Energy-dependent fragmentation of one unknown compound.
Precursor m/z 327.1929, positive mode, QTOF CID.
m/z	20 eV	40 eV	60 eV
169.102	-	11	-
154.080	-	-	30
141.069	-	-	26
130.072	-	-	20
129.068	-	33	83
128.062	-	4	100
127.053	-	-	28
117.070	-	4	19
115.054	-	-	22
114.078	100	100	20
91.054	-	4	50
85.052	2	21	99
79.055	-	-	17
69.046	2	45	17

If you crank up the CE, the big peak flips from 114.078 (C3H8N5+) to 128.062 (C10H8+).
- Ion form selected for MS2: [M+H]+
- Annotate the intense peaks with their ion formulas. 169.102 C13H13+, 141.069 C11H9+, 129.068 C10H9+, 128.062 C10H8+, 127.053 C10H7+, 117.070 C9H9+, 115.054 C9H7+, 114.078 C3H8N5+
- Predicted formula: C17H22N6O
- Structure, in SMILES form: Cn1nnc(CNC(=O)NC2C3CCC2Cc2ccccc2C3)n1
